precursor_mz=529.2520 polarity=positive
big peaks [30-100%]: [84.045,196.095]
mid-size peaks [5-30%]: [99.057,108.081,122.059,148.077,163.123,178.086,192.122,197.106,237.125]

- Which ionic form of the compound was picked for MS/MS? [2M+H]+
- Monoisotopic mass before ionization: 264.1222
- Molecular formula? C12H16N4O3
- Which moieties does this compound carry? carboxylic acid; amide; pyrrolidine
- SMILES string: n1nn(C)cc1C(=O)N1CCC2(C(=O)O)CCCC12
- Which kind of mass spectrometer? Bruker timsTOF Pro 2
- Energy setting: 60 eV
- CCS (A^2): 216.9
